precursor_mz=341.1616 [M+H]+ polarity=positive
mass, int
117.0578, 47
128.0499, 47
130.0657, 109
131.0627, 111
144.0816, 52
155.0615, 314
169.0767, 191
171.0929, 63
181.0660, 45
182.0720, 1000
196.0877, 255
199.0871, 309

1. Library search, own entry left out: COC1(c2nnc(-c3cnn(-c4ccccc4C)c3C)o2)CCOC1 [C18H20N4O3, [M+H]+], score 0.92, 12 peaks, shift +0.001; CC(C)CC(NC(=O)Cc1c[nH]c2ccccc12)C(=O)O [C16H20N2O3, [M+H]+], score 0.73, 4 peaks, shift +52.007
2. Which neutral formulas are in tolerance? C18H20N4O3 (+2.3 ppm), C18H20F4N2 (-5.7 ppm), C15H21F5N2O (-9.1 ppm); 48 CHNOPSFCl formulas within 10 ppm
3. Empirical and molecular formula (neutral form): C18H20N4O3
4. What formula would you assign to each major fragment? 171.0929 C11H11N2+, 169.0767 C11H9N2+, 155.0615 C10H7N2+
5. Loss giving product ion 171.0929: C7H10N2O3
6. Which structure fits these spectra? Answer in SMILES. COC1(c2nnc(-c3cnn(-c4cccc(C)c4)c3C)o2)CCOC1
7. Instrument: Bruker timsTOF Pro 2
8. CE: 60 eV
9. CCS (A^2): 185.1
